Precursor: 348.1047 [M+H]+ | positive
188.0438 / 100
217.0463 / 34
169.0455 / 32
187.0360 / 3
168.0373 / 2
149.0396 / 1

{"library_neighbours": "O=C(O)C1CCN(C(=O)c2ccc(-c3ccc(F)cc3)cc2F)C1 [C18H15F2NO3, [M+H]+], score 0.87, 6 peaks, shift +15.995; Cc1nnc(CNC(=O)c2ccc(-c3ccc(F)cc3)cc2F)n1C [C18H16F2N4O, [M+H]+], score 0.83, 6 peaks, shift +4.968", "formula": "C18H15F2NO4", "fragments": "217.0463 C13H7F2O+, 188.0438 C12H6F2+", "groups": "carboxylic acid, amide, benzene ring, morpholine, aryl fluoride", "smiles": "O=C(O)C1CN(C(=O)c2ccc(-c3ccc(F)cc3)cc2F)CCO1", "instrument": "Bruker timsTOF Pro 2", "collision_energy": "60 eV", "ccs": "178.6"}
